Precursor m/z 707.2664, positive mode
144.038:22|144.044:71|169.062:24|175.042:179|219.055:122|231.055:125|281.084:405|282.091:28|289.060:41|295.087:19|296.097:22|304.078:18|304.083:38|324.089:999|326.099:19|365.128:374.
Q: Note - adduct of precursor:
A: [2M+Na]+
Q: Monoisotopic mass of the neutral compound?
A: 342.1380
Q: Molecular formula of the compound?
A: C19H19FN2O3
Q: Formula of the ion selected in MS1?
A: C38H38F2N4NaO6+
Q: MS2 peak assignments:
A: 365.128 C19H19FN2NaO3+
Q: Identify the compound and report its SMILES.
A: C=CCOc1ccccc1CNC(=O)c1cc(NC(C)=O)ccc1F
Q: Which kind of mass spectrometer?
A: Bruker timsTOF Pro 2
Q: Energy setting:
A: 60 eV
Q: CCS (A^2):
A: 254.3
